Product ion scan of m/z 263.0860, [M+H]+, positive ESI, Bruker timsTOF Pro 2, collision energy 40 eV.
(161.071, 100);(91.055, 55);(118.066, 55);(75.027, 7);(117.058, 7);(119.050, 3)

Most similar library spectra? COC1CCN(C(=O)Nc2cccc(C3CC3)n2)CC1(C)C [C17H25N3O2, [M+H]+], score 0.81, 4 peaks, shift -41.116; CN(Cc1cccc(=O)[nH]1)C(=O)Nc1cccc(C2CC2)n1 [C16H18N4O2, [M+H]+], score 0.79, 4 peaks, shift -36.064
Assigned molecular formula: C13H14N2O2S
The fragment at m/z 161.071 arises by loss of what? C4H6OS
What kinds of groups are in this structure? amide; thioether; benzene ring
Please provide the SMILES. CSCCC(=O)Nc1nc(-c2ccccc2)co1
